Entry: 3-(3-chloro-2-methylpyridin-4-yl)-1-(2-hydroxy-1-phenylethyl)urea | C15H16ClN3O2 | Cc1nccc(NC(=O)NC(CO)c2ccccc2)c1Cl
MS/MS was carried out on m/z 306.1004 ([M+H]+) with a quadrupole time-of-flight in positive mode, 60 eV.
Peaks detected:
[80.050, 9], [99.995, 3], [103.055, 3], [107.061, 11], [108.069, 19], [126.011, 4], [127.007, 6], [142.030, 8], [143.038, 100], [169.017, 3]
